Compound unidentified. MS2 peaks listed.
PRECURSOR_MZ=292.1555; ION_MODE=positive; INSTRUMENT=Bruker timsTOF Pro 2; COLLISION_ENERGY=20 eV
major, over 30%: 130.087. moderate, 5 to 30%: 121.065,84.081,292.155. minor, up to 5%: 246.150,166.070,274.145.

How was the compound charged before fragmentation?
[M+H]+
Neutral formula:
C16H21NO4
SMILES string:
COc1ccc(CCC(=O)N2CCCCC2C(=O)O)cc1
Identify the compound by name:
(2R)-1-[3-(4-methoxyphenyl)propanoyl]piperidine-2-carboxylic acid
